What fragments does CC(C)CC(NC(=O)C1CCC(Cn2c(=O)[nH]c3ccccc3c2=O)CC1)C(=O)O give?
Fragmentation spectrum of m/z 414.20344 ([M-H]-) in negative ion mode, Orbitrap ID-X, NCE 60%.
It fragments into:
DOMINANT (30-100%)	161.03433 [C8H5N2O2-], 130.08620 [C6H12NO2-], 41.99794 [CNO-]
INTERMEDIATE (5-30%)	370.20996 [C21H28N3O3-], 300.13312 [C16H18N3O3-], 283.10687 [C16H15N2O3-], 174.04201, 118.02899 [C7H4NO-]
